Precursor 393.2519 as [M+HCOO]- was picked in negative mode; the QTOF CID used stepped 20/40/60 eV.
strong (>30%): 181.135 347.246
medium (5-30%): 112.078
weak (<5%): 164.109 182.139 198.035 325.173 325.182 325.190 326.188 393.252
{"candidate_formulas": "C17H37N2O3P (-1.4 ppm), C19H32N4O2 (+3.4 ppm), C16H36N4O2S (-6.3 ppm); 12 CHNOPSFCl formulas within 10 ppm", "formula": "C19H32N4O2", "fragments": "347.246 C19H31N4O2-; 181.135 C10H17N2O-; 112.078 C6H10NO-", "smiles": "O=C(NCC1CC1)C1CCCN(C(=O)NCC2CCN(C3CC3)C2)C1"}
